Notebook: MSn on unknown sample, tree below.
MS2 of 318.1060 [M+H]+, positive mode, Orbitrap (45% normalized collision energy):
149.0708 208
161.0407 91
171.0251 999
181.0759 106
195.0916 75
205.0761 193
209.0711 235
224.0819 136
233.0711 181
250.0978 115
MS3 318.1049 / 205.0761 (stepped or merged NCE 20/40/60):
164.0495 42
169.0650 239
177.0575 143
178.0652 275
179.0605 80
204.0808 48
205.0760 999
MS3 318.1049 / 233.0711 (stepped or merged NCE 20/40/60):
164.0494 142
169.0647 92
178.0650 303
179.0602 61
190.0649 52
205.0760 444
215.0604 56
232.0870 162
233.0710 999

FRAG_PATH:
C16H14F2N3O2+, minus CH5F2NO gives C15H9N2O+
formula: C16H13F2N3O2
smiles: Cc1[nH]nc2cc(NC(=O)c3cccc(OC(F)F)c3)ccc12
